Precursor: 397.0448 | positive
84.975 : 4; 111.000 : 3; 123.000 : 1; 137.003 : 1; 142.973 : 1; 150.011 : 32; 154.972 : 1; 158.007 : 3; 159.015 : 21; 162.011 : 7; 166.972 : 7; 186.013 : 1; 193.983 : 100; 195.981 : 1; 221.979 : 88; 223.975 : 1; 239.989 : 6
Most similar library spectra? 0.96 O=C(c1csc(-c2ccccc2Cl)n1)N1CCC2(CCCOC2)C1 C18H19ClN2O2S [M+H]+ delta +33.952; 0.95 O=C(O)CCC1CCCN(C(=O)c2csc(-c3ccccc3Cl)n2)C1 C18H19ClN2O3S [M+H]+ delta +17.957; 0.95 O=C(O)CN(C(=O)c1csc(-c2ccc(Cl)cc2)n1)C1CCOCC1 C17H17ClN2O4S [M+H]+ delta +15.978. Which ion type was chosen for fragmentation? [M+H]+. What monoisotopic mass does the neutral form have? 396.0369. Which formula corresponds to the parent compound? C17H17ClN2O3S2. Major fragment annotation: 221.979 C10H5ClNOS+; 193.983 C9H5ClNS+; 84.975 C3HOS+. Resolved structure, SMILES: CCOC(=O)C1CSCCN1C(=O)c1csc(-c2ccccc2Cl)n1. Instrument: Bruker timsTOF Pro 2. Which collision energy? 60 eV. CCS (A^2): 187.4.
